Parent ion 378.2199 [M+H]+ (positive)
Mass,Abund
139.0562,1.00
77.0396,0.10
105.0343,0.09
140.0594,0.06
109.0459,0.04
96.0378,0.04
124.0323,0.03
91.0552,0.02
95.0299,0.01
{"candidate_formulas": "C20H28FN3O3 (+3.1 ppm), C13H31N9S2 (-4.7 ppm), C23H27N3O2 (+6.1 ppm), C15H28F5N3O2 (+6.5 ppm), C17H30ClF2N5 (-8.4 ppm); 43 CHNOPSFCl formulas within 10 ppm", "formula": "C20H28FN3O3", "fragments": "139.0562 C8H8FO+, 109.0459 C7H6F+", "diagnostic_ions": "109.0459 = fluorobenzyl", "rdbe": "8", "groups": "amide; methoxy; tertiary amine; benzene ring; piperidine; piperazine; aryl fluoride", "smiles": "C(=O)(C1CCN(C(C)=O)CC1)N1CCN(Cc2ccc(OC)c(F)c2)CC1", "name": "1-(4-{4-[(3-fluoro-4-methoxyphenyl)methyl]piperazine-1-carbonyl}piperidin-1-yl)ethan-1-one", "instrument": "Bruker timsTOF Pro 2", "collision_energy": "60 eV", "ccs": "184.3"}
